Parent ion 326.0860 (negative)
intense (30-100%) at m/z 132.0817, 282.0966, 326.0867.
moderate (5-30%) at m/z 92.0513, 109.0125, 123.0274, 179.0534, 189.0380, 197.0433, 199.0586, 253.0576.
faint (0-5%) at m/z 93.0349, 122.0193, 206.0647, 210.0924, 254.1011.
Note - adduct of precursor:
[M-H]-
Formula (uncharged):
C18H17NO3S
Annotation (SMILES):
Cc1ccc(C(=O)N2CC(C(=O)O)C2)c(Sc2ccccc2)c1
Which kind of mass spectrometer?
Bruker timsTOF Pro 2
CE:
20/40/60 eV combined
CCS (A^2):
179.6
